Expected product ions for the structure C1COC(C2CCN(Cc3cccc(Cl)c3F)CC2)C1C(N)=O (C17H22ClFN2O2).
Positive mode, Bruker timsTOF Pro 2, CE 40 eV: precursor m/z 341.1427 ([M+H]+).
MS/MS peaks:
Peak m/z | 143.006 | 172.033 | 341.144 | 324.117 | 296.122 | 152.108 | 170.118 | 306.106 | 180.102 | 238.080 | 198.049
Rel. Int. | 100 | 17 | 11 | 9 | 5 | 5 | 5 | 4 | 3 | 3 | 2
annotation | C7H5ClF+ | C8H8ClFN+ | C17H23ClFN2O2+ | C17H20ClFNO2+ | C16H20ClFNO+ | C9H14NO+ | C9H16NO2+ | C17H18ClFNO+ | C10H14NO2+ | C13H14ClFN+ | C10H10ClFN+
